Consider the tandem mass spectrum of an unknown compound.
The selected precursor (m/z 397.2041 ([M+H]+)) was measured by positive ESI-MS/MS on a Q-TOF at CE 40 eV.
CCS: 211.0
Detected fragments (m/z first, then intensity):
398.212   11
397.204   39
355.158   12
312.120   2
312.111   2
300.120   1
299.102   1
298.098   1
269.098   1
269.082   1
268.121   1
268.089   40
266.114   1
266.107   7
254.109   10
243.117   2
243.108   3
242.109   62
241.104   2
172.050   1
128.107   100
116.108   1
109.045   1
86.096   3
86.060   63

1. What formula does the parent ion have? C22H26FN4O2+
2. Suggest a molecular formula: C22H25FN4O2
3. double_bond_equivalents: 12
4. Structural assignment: CC(C)N1CCOC(C(=O)Nc2ccc3[nH]c(Cc4ccccc4F)nc3c2)C1
